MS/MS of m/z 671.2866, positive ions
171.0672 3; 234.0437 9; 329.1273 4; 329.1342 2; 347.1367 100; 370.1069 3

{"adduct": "[2M+Na]+", "formula": "C19H20N2O3", "fragments": "347.1367 C19H20N2NaO3+", "smiles": "c1(C)ccccc1C(=O)NCC(=O)N1CCCc2cccc(O)c21", "instrument": "Bruker timsTOF Pro 2", "collision_energy": "40 eV", "ccs": "253.7"}
